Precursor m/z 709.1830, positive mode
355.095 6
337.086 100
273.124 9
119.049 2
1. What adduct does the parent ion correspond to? [2M+H]+
2. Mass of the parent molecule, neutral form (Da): 354.0886
3. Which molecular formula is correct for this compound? C15H18N2O6S
4. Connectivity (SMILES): c1cc(C(=O)O)c(C)cc1S(=O)(=O)N1CCC2OCC(=O)NC2C1
5. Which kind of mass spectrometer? Bruker timsTOF Pro 2
6. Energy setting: 60 eV
7. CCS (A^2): 253.9
